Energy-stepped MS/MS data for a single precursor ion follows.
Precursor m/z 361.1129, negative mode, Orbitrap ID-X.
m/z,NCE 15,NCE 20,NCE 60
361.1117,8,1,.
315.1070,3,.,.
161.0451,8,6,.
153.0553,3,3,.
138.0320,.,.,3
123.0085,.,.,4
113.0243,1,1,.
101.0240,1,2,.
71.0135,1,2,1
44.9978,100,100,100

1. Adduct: [M+HCOO]-
2. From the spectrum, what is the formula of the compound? C14H20O8
3. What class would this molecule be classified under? Carbohydrates and carbohydrate conjugates
4. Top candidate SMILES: COc1ccc(OC2OC(CO)C(O)C(O)C2O)cc1OC
5. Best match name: 3,4-Dimethoxyphenyl beta-D-glucoside
